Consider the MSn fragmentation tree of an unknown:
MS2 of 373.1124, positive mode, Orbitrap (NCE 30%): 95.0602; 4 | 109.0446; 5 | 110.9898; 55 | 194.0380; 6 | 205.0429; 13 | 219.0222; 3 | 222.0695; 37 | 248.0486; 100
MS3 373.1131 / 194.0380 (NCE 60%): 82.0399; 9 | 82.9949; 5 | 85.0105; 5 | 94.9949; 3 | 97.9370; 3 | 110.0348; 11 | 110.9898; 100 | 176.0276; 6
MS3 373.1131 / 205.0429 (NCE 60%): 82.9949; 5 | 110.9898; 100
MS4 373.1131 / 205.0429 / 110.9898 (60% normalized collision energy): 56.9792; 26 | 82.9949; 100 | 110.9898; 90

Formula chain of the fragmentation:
C18H18FN4O2S+, minus C10H10FNO gives C8H8N3OS+
C18H18FN4O2S+, minus C8H9FN2O gives C10H9N2OS+
- In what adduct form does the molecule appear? [M+H]+
- Give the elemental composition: C18H17FN4O2S
- 2D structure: O=C(NCc1cccc(F)c1)N1CCC(c2noc(-c3cccs3)n2)C1
